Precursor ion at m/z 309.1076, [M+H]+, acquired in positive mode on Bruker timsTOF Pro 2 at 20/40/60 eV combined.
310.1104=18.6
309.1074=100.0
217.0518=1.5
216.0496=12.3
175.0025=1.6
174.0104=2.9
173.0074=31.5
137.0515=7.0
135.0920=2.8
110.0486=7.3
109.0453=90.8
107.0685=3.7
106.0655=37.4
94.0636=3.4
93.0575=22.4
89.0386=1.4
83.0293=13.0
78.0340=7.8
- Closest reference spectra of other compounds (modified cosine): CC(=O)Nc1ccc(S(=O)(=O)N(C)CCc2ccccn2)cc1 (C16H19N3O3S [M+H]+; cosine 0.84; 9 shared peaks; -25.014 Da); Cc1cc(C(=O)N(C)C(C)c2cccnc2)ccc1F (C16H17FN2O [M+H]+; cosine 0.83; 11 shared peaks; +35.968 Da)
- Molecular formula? C15H17FN2O2S
- Fragment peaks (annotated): 173.0074 C7H6FO2S+; 109.0453 C7H6F+; 106.0655 C7H8N+
- Determine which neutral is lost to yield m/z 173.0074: C8H12N2
- Structure, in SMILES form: Cc1cc(S(=O)(=O)N(C)CCc2ccccn2)ccc1F
- Annotated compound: 4-fluoro-N,3-dimethyl-N-[2-(pyridin-2-yl)ethyl]benzene-1-sulfonamide
